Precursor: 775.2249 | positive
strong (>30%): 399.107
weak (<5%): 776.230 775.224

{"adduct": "[2M+Na]+", "neutral_mass": "376.1172", "formula": "C20H16N4O4", "precursor_ion": "C40H32N8NaO8+", "instrument": "Bruker timsTOF Pro 2", "collision_energy": "20 eV", "ccs": "283.1"}
